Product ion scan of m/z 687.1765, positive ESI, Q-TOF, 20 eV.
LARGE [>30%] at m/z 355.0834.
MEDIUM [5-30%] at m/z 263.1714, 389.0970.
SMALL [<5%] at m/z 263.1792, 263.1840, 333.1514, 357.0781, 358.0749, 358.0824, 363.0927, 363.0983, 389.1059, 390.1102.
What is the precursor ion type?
[2M+Na]+
What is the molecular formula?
C15H16N4O3S
Elemental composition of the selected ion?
C30H32N8NaO6S2+
Determine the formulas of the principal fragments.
355.0834 C15H16N4NaO3S+
Ring/double-bond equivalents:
10
